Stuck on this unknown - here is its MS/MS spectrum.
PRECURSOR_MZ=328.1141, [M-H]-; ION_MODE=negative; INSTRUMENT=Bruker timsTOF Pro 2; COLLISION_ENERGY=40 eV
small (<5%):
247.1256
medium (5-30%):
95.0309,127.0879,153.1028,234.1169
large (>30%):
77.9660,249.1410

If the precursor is [M-H]-, then M = 328.1141 + 1.0073 = 329.1214 Da.
Accurate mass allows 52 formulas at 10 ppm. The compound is C14H20FN3O3S (+1.3 ppm, 6 rings plus double bonds).
Explained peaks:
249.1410 C14H18FN2O-, loss of HNO2S
234.1169 C13H15FN2O-, loss of CH4NO2S
153.1028 C8H13N2O-, loss of C6H6FNO2S
127.0879 C6H11N2O-, loss of C8H8FNO2S
95.0309 C6H4F-, loss of C8H15N3O3S
77.9660 NO2S-, loss of C14H19FN2O
These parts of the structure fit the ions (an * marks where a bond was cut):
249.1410 *N1CCC(C(=O)NC(C)c2cccc(F)c2)CC1
234.1169 *C(NC(=O)C1CCN(*)CC1)c1cccc(F)c1
153.1028 *C(C)NC(=O)C1CCN(*)CC1
127.0879 *NC(=O)C1CCN(*)CC1
Identified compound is N-[1-(3-fluorophenyl)ethyl]-1-sulfamoylpiperidine-4-carboxamide; C14H20FN3O3S; CC(NC(=O)C1CCN(S(N)(=O)=O)CC1)c1cccc(F)c1
